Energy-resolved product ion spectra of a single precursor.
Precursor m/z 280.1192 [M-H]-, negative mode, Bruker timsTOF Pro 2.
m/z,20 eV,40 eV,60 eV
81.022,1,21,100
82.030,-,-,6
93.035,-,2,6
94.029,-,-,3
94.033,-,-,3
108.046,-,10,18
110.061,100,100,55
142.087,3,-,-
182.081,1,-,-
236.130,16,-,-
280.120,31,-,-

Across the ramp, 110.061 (C6H8NO-) is the base peak at the low end and 81.022 (C4H3NO-) at the high end.
Which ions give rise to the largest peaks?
236.130 C13H18NO3-; 110.061 C6H8NO-; 108.046 C6H6NO-; 81.022 C4H3NO-
Neutral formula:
C14H19NO5
Give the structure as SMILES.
Cc1oc(CNC(=O)CCC2CCCO2)cc1C(=O)O
